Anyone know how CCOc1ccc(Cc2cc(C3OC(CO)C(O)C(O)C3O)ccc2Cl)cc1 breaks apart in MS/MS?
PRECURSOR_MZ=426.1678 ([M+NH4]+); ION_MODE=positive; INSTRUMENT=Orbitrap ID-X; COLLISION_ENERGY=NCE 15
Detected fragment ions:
(135.080, 100.0)[C9H11O+] (167.025, 19.6)[C9H8ClO+] (192.064, 27.4) (193.069, 22.3) (301.099, 29.5)[C18H18ClO2+] (313.099, 69.8)[C19H18ClO2+] (355.109, 38.2)[C21H20ClO3+] (426.168, 20.7)
